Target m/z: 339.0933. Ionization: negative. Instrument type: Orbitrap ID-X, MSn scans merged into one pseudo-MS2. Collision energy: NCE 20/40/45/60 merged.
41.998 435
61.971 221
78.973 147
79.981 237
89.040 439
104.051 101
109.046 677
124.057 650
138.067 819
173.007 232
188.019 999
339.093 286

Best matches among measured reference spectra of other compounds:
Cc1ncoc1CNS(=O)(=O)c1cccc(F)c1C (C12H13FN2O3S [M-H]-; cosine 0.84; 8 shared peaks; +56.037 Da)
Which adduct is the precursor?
[M-H]-
Which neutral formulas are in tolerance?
C14H17FN4O3S (+0.1 ppm), C12H11F3N8O (-0.6 ppm), C9H20F3N2O6P (-1.6 ppm), C22H13FN2O (-1.8 ppm), C10H20ClF3N2O5 (-2.1 ppm); 42 CHNOPSFCl formulas within 5 ppm
Molecular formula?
C14H17FN4O3S
Telltale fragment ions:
41.998 = cyanate
In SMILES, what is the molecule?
Cc1cc(F)cc(S(=O)(=O)N2CCCC(c3n[nH]c(=O)[nH]3)C2)c1
What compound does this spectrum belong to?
5-[1-(3-fluoro-5-methylbenzenesulfonyl)piperidin-3-yl]-2,3-dihydro-1H-1,2,4-triazol-3-one
